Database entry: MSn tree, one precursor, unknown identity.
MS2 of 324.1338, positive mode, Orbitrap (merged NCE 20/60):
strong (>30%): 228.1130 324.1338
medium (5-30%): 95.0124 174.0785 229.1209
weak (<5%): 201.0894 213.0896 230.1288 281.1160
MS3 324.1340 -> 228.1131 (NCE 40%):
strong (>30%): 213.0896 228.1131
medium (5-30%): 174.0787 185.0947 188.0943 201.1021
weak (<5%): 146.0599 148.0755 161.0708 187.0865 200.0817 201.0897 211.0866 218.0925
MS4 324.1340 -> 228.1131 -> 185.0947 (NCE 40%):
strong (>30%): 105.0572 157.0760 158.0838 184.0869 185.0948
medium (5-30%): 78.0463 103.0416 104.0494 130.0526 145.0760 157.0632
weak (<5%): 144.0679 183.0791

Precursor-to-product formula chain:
C18H18N3O3+ -(C5H4O2)-> C13H14N3O+ -(C2H3O)-> C11H11N3+
ADDUCT	[M+H]+
FORMULA	C18H17N3O3
SMILES	COc1cccc(-c2cn3c(n2)N(C(=O)c2ccco2)CCC3)c1
NAME	8-(FURAN-2-CARBONYL)-2-(3-METHOXYPHENYL)-5H,6H,7H,8H-IMIDAZO[1,2-A]PYRIMIDINE
